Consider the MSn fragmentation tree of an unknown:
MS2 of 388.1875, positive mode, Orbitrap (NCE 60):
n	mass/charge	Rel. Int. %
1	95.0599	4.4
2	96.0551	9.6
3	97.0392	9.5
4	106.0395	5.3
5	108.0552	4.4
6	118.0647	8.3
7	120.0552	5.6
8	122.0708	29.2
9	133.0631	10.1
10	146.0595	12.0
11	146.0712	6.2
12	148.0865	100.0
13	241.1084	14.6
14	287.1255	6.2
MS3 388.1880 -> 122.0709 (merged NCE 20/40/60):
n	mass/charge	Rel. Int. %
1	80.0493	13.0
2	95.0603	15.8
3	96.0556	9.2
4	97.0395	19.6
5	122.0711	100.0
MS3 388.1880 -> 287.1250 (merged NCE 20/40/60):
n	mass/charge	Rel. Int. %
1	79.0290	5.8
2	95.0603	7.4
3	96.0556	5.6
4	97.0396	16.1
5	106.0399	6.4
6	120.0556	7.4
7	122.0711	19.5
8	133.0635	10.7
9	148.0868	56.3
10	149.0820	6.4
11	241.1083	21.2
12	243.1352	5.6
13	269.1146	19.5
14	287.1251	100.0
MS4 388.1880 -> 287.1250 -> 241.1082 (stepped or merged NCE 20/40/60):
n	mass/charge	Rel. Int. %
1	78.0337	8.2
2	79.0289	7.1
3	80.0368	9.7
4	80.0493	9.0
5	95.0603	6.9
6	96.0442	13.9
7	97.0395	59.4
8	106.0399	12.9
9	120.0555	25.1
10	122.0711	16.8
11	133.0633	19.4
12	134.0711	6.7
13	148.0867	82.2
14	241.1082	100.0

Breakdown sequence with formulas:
C21H22N7O+ -(C15H14N4O)-> C6H8N3+
Which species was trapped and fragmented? [M+H]+. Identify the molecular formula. C21H21N7O. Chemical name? 1-{6-[4-(PYRIMIDIN-2-YL)PIPERAZIN-1-YL]PYRIDAZINE-3-CARBONYL}-2,3-DIHYDRO-1H-INDOLE. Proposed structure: O=C(c1ccc(N2CCN(c3ncccn3)CC2)nn1)N1CCc2ccccc21.
